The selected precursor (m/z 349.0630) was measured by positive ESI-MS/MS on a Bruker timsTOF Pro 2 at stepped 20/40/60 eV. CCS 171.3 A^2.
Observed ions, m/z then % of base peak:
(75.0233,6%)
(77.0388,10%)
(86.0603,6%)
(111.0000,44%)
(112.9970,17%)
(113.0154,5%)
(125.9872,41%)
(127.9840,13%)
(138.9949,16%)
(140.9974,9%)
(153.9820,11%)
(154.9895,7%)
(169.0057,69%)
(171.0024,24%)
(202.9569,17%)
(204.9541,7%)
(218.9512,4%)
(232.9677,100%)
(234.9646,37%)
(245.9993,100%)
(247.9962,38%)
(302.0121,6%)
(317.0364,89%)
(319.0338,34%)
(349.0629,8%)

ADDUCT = [M+H]+
FORMULA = C13H17ClN2O5S
GROUPS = ester; amide; methoxy; sulfonamide; benzene ring; aryl chloride
SMILES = COC(=O)c1ccc(Cl)cc1S(=O)(=O)N(C)CC(=O)N(C)C
